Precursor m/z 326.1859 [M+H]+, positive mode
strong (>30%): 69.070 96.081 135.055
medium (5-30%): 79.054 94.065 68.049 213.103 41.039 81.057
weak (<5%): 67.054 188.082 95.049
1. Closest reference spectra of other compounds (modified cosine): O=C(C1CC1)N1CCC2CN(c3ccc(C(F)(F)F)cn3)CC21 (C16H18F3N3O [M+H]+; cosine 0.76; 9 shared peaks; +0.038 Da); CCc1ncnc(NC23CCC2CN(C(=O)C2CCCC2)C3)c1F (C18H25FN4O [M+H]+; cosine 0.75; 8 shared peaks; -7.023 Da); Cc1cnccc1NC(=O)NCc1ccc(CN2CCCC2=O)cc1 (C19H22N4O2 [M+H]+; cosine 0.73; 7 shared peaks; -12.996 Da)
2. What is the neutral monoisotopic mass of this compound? 325.1790
3. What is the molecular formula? C19H23N3O2
4. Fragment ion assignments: 213.103 C13H13N2O+, 135.055 C7H7N2O+, 96.081 C6H10N+, 94.065 C6H8N+, 79.054 C6H7+, 69.070 C5H9+, 68.049 C4H6N+, 41.039 C3H5+
5. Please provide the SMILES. O=C(C1CCCC1)N1CC2CCC2(Nc2nc3ccccc3o2)C1
6. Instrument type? Orbitrap ID-X
7. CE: NCE 60%
